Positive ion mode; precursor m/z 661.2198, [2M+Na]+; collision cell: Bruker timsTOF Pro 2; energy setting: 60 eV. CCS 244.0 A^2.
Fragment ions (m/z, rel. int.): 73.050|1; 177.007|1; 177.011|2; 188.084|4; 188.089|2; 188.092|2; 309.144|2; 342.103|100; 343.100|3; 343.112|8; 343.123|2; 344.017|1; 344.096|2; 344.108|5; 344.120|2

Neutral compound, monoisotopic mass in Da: 319.1155. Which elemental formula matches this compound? C16H18FN3OS. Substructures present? urea, benzene ring, thiazole, aryl fluoride. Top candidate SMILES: c1ccc(CN(C(=O)NCc2nc(C)cs2)C2CC2)c(F)c1.
